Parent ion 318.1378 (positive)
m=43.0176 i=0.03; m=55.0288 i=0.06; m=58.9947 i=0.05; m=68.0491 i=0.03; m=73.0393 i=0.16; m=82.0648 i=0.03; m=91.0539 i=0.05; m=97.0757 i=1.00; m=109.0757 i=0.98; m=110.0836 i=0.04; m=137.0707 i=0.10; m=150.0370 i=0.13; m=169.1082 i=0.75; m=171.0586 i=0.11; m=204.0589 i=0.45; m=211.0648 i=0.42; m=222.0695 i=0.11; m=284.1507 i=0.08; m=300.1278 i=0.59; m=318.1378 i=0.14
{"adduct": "[M+H]+", "candidate_formulas": "C13H21FN3O3P (+0.2 ppm), C15H19N5OS (-1.6 ppm), C14H23NO5S (+2.6 ppm), C12H25F2NO2S2 (+3.3 ppm); 18 CHNOPSFCl formulas within 5 ppm", "formula": "C15H19N5OS", "fragments": "169.1082 C7H13N4O+, 109.0757 C6H9N2+, 97.0757 C5H9N2+", "groups": "amide; aniline nitrogen; benzene ring; pyrazole", "smiles": "Cc1cccc(NC(=S)NNC(=O)Cn2nc(C)cc2C)c1", "instrument": "Orbitrap ID-X", "collision_energy": "merged NCE 15/20/60"}
